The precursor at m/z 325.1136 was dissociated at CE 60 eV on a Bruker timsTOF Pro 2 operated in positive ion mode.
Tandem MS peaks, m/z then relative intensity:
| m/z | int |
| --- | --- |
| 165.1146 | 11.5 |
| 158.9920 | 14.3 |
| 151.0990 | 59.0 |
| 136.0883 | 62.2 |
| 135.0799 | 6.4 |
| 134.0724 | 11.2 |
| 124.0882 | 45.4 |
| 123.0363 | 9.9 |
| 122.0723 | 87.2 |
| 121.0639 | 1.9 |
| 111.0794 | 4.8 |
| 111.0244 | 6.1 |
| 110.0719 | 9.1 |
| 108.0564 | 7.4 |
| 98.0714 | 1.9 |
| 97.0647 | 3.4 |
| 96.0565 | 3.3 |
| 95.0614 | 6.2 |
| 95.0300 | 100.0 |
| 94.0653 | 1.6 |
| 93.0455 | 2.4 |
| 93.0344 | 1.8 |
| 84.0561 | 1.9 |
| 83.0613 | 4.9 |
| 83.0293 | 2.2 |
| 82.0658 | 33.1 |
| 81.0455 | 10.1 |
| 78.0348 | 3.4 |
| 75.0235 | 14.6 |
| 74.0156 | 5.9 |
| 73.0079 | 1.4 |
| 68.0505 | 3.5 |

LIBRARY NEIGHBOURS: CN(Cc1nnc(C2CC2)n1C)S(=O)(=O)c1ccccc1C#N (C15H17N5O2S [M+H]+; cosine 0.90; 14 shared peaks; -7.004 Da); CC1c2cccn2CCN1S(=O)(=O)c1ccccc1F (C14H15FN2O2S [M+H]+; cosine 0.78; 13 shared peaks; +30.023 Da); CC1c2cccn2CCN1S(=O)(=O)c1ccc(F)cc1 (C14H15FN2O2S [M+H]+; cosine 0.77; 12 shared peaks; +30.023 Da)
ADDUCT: [M+H]+
CANDIDATE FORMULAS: C12H11F3N8 (+1.4 ppm), C9H12F4N8O (-2.1 ppm), C14H17FN4O2S (+2.2 ppm), C8H19F3N4O4S (-4.9 ppm); 64 CHNOPSFCl formulas within 10 ppm
FORMULA: C14H17FN4O2S
SMILES: CN(Cc1nnc(C2CC2)n1C)S(=O)(=O)c1ccccc1F
